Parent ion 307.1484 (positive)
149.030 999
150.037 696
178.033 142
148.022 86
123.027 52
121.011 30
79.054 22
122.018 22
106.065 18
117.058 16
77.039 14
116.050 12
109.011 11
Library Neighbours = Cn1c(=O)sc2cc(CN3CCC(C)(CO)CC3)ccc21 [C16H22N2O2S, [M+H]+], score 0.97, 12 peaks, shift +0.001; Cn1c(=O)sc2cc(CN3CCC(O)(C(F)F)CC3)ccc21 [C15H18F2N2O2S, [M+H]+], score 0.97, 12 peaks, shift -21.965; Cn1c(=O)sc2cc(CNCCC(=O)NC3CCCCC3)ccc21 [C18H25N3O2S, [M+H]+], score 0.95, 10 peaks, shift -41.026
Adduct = [M+H]+
Formula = C16H22N2O2S
Rdbe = 7
Smiles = COC1(C)CCN(Cc2ccc3c(c2)sc(=O)n3C)CC1
Instrument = Bruker timsTOF Pro 2
Collision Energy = 60 eV
Ccs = 178.7
